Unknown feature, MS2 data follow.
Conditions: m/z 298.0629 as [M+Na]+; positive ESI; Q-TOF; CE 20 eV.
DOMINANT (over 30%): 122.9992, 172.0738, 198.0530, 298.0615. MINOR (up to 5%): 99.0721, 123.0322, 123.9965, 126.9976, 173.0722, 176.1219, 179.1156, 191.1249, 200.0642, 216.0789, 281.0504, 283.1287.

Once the [M+Na]+ adduct is accounted for, M = 298.0629 - 22.9892 = 275.0737 Da.
Mass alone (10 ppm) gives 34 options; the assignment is C13H13N3O2S, error +3.0 ppm, RDBE 9.
Here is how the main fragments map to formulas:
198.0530 C10H9NNaO2+, loss of C3H4N2S
172.0738 C9H11NNaO+, loss of C4H2N2OS
122.9992 C3H4N2NaS+, loss of C10H9NO2
Structure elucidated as O=C(Nc1nccs1)NC1c2ccccc2CC1O; its formula is C13H13N3O2S.
